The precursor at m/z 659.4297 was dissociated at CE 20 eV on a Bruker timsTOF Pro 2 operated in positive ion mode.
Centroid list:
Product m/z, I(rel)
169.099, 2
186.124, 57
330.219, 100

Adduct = [2M+H]+
Formula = C19H27N3O2
Fragments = 330.219 C19H28N3O2+; 186.124 C8H16N3O2+
Smiles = CC(=O)N1CCC(NC(=O)NC2CCCCc3ccccc32)CC1
